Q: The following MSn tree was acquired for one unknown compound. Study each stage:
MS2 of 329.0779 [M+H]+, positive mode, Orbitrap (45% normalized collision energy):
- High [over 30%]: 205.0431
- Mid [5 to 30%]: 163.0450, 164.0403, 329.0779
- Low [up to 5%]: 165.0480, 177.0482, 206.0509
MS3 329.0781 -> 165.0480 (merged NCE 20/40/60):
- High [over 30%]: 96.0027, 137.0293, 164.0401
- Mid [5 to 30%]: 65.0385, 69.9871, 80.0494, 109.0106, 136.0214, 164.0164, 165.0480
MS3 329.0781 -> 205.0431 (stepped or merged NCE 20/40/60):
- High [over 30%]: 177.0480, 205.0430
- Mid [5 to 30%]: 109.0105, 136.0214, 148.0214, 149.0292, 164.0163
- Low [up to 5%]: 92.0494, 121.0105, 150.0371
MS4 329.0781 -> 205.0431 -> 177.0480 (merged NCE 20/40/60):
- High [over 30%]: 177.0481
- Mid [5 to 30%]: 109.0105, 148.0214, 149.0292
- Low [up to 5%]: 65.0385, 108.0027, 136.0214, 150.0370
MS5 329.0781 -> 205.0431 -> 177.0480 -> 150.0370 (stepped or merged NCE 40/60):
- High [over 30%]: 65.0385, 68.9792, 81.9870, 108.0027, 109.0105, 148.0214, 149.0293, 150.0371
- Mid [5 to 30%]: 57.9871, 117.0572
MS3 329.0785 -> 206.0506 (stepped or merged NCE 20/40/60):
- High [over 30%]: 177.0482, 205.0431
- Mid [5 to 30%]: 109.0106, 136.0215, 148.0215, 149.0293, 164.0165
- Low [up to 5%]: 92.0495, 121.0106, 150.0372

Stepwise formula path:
C17H17N2OS2+ -(C9H8OS)-> C8H9N2S+
C17H17N2OS2+ -(C7H8S)-> C10H9N2OS+ -(CO)-> C9H9N2S+ -(CHN)-> C8H8NS+
C17H17N2OS2+ -(C7H7S)-> C10H10N2OS+
Q: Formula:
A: C17H16N2OS2
Q: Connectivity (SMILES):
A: Cc1ccc(SCC(=O)Nc2ccc3nc(C)sc3c2)cc1
